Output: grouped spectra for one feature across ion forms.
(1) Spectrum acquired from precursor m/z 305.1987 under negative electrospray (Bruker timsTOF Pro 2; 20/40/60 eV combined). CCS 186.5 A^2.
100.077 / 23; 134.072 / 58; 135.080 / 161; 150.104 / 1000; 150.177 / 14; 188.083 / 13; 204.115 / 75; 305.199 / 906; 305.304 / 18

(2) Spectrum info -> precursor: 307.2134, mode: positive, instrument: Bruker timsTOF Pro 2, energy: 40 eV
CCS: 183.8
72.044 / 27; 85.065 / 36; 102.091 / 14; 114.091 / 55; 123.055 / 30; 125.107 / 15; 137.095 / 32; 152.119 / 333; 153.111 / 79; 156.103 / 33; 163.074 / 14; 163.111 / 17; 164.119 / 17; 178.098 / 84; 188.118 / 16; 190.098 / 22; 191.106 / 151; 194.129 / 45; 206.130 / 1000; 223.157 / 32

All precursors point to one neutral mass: 306.2060 from 305.1987 as [M-H]-, 306.2061 from 307.2134 as [M+H]+.
Empirical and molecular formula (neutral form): C16H26N4O2. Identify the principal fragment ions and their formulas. from the [M+H]+ precursor, 206.130 C11H16N3O+; 194.129 C10H16N3O+; 178.098 C9H12N3O+; 152.119 C8H14N3+; 114.091 C6H12NO+. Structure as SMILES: CC(C)(C)C(=O)NCCC(=O)Nc1cnc(C(C)(C)C)nc1. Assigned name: N-{2-[(2-tert-butylpyrimidin-5-yl)carbamoyl]ethyl}-2,2-dimethylpropanamide.
